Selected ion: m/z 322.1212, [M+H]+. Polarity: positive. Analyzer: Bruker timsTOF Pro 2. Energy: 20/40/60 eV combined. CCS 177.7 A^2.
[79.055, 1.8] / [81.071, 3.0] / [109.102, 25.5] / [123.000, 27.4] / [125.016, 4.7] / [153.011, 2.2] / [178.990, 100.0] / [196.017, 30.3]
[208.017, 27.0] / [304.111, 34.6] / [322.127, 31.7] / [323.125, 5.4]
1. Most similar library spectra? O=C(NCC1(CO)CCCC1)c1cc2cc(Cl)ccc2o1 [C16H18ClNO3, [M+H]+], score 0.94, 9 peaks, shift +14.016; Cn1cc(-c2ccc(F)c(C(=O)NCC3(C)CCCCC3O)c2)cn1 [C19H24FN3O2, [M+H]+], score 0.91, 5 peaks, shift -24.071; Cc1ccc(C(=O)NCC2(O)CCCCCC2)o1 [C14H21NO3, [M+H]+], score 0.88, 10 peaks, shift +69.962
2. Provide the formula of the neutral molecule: C17H20ClNO3
3. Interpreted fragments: 304.111 C17H19ClNO2+; 208.017 C10H7ClNO2+; 196.017 C9H7ClNO2+; 178.990 C9H4ClO2+; 123.000 C7H4Cl+
4. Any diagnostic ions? 125.016 = chlorobenzyl
5. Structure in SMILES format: O=C(NCC1CCCC(CO)C1)c1cc2cc(Cl)ccc2o1
